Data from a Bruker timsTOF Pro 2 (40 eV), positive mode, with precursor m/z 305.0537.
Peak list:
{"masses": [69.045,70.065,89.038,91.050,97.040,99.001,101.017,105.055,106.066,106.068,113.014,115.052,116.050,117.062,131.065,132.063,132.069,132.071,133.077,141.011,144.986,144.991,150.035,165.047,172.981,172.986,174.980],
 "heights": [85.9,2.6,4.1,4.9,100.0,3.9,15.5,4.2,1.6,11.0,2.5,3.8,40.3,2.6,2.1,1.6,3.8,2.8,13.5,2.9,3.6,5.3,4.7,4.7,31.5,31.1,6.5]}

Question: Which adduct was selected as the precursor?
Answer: [M+H]+
Question: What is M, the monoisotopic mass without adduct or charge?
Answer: 304.0453
Question: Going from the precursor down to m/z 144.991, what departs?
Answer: C9H8N2O
Question: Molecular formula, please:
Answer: C13H12N4OS2
Question: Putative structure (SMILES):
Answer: Cc1nnc(SCc2nc(-c3ccccc3C)no2)s1
